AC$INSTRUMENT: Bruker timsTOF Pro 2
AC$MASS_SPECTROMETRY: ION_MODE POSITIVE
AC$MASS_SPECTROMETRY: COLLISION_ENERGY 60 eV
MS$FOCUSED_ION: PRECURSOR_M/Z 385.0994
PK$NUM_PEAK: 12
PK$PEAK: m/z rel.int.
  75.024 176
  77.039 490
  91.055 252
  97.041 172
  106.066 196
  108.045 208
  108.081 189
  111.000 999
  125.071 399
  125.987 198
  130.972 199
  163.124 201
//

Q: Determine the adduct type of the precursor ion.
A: [M+H]+
Q: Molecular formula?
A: C17H21ClN2O4S
Q: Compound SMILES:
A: COc1ccc(Cl)cc1S(=O)(=O)Nc1onc(C2CCCCC2)c1C
Q: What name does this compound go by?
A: 5-chloro-N-(3-cyclohexyl-4-methyl-1,2-oxazol-5-yl)-2-methoxybenzene-1-sulfonamide
